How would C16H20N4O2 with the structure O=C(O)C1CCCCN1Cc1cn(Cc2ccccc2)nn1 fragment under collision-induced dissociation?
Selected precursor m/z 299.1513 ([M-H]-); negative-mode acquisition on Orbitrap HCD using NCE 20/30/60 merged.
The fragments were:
Dominant | 299.1513 128.0715
Minor | 91.0549 142.0659
